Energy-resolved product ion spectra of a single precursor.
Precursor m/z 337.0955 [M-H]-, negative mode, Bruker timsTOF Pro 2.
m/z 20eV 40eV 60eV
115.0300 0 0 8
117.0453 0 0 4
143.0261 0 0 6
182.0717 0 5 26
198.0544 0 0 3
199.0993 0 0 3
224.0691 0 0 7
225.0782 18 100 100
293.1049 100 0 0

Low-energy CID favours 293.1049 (C16H13N4O2-), whereas high-energy CID favours 225.0782 (C12H9N4O-).
Assigned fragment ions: 293.1049 C16H13N4O2-; 225.0782 C12H9N4O-; 182.0717 C11H8N3-. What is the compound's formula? C17H14N4O4. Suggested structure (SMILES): O=C(O)c1ccc(C(=O)Nc2cccc(-c3nc(C4CC4)n[nH]3)c2)o1.
